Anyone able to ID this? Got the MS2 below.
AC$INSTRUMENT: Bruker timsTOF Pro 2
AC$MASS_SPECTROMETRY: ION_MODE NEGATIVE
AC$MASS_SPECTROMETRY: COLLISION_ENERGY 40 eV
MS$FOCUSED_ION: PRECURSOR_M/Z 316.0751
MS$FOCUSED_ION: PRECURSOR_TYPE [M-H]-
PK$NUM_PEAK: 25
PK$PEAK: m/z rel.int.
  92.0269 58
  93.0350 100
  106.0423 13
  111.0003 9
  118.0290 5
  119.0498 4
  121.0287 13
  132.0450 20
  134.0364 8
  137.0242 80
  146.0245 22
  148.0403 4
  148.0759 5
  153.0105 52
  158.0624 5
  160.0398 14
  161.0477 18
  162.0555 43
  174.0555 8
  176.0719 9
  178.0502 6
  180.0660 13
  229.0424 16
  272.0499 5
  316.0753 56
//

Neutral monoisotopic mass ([M-H]-): 316.0751 + 1.0073 = 317.0824 Da
Against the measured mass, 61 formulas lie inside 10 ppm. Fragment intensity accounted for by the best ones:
C12H13F2N3O5 +0.2 ppm, 100%
C17H16ClNO3 +1.6 ppm, 99%
C15H15N3O3S -3.3 ppm, 100%
C15H12FN3O4 +3.8 ppm, 100%
Coverage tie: C17H16ClNO3 and C12H13F2N3O5. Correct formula C17H16ClNO3, mass error +1.6 ppm, RDBE 10.
Assign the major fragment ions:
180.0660 C9H10NO3-, loss of C8H5Cl
162.0555 C9H8NO2-, loss of C8H7ClO
161.0477 C9H7NO2-, loss of C8H8ClO
160.0398 C9H6NO2-, loss of C8H9ClO
153.0105 C8H6ClO-, loss of C9H9NO2
146.0245 C8H4NO2-, loss of C9H11ClO
132.0450 C8H6NO-, loss of C9H9ClO2
121.0287 C7H5O2-, loss of C10H10ClNO
93.0350 C6H5O-, loss of C11H10ClNO2
Spectrum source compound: O=C(c1cccc(O)c1)N1CCOC(c2ccc(Cl)cc2)C1, C17H16ClNO3.
